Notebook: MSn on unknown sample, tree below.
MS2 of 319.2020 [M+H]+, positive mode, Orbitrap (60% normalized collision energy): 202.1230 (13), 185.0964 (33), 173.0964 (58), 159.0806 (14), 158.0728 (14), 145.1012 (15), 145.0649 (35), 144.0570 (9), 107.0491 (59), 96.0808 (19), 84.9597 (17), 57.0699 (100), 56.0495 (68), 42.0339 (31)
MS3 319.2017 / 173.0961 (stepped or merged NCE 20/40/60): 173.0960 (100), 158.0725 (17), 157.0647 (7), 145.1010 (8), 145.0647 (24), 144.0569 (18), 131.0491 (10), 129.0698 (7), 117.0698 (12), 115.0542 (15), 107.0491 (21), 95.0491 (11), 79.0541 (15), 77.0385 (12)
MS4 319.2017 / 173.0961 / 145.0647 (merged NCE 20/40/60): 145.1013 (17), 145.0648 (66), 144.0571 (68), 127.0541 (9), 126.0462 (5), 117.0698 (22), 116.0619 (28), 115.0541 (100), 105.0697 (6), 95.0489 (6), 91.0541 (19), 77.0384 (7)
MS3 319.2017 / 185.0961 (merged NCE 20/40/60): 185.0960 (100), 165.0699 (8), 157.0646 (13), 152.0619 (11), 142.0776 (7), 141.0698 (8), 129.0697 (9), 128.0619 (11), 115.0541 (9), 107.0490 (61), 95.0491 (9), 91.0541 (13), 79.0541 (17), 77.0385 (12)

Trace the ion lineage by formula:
C18H27N2O3+, minus C6H14N2O2 gives C12H13O+, minus C2H4 gives C10H9O+
C18H27N2O3+, minus C5H14N2O2 gives C13H13O+
Q: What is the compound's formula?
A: C18H26N2O3
Q: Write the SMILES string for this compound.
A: CC(C)(C)OC(=O)N1CCC2(CC1)CC(N)c1ccccc1O2
